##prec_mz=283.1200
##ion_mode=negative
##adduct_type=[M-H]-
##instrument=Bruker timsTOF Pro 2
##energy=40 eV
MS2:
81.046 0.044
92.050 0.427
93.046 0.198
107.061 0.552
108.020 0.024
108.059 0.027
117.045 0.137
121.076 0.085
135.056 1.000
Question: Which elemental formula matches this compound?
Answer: C15H16N4O2
Question: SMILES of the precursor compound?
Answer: NC(=O)c1ccc(NC(=O)C2CCc3nccn3C2)cc1
